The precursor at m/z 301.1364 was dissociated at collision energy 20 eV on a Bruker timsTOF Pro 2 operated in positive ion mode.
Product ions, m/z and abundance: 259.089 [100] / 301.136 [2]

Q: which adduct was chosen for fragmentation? [M+H]+. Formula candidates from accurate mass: C9H24N4O3S2 (+0.5 ppm), C14H18F2N2O3 (+1.9 ppm), C8H19F2N6O2P (+5.4 ppm), C15H25O2PS (-7.2 ppm); 35 CHNOPSFCl formulas within 10 ppm. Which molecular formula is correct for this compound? C14H18F2N2O3. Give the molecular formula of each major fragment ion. 259.089 C11H13F2N2O3+. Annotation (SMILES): CC(C)Oc1ccc(C(=O)N2CCOCC(F)(F)C2)cn1.
